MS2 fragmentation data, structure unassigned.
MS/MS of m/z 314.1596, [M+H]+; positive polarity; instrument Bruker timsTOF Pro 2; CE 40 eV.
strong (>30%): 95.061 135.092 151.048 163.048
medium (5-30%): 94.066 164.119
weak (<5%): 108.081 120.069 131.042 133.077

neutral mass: 313.1514
precursor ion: C14H19F3N5+
fragments: 163.048 C6H6F3N2+, 135.092 C8H11N2+, 95.061 C5H7N2+
formula: C14H18F3N5
rdbe: 7
groups: tertiary amine; pyrrolidine; imidazole; pyrazole; trifluoromethyl
smiles: Cn1cc(C2CCCN2Cc2nccn2CC(F)(F)F)cn1
